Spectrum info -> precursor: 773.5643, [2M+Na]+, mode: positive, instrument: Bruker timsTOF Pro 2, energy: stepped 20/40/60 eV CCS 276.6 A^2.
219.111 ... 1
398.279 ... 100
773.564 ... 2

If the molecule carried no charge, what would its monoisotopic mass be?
375.2886
What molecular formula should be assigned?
C22H37N3O2
Enter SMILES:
CC(C)C(=O)N1CCC(NC(=O)N(C)CC23CC4CC(CC(C4)C2)C3)CC1
What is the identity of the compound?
1-[(adamantan-1-yl)methyl]-1-methyl-3-[1-(2-methylpropanoyl)piperidin-4-yl]urea
